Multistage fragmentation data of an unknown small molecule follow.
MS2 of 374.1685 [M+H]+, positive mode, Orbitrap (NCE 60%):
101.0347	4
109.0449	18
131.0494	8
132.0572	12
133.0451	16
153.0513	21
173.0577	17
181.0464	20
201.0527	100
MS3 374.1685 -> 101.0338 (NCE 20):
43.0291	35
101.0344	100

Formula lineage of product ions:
C17H23F3N3O3+ -(C14H18F3NO)-> C3H5N2O2+
- Chemical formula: C17H22F3N3O3
- Proposed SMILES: CC(C)(C)NC(=O)NC(=O)CNC1Cc2ccccc2OC1C(F)(F)F
